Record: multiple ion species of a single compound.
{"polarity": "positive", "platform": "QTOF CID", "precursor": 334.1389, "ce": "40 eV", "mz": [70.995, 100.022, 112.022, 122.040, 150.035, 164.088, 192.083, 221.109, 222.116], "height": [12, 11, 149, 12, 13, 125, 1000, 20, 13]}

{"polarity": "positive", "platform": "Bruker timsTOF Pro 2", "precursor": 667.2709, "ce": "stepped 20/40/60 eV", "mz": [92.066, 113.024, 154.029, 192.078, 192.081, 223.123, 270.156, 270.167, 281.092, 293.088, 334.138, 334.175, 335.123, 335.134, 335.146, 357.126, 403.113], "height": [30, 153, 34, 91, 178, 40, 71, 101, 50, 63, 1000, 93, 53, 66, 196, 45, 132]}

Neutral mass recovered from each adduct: 333.1316 from 334.1389 as [M+H]+; 333.1318 from 667.2709 as [2M+H]+.
- Which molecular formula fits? C17H20FN3OS
- Interpreted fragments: from the [M+H]+ precursor, 192.083 C11H11FNO+, 164.088 C10H11FN+, 112.022 C5H6NS+
- Best-matching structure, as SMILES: Cc1ncc(CN(C)C(=O)c2ccc(N3CCCC3)c(F)c2)s1
- Proposed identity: 3-fluoro-N-methyl-N-[(2-methyl-1,3-thiazol-5-yl)methyl]-4-(pyrrolidin-1-yl)benzamide
